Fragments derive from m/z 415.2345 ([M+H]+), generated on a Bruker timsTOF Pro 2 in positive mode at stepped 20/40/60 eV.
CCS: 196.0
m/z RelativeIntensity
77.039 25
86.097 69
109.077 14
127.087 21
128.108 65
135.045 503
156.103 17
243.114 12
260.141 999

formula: C22H30N4O4
fragments: 260.141 C14H18N3O2+; 128.108 C7H14NO+; 86.097 C5H12N+
diagnostic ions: 86.097 = leucine/isoleucine immonium, 77.039 = phenyl
rdbe: 10
smiles: c1(C2CCN(C(=O)C(NC(C)=O)C(C)CC)CC2)noc(-c2ccccc2OC)n1
name: N-[(2S,3S)-1-{4-[5-(2-methoxyphenyl)-1,2,4-oxadiazol-3-yl]piperidin-1-yl}-3-methyl-1-oxopentan-2-yl]acetamide
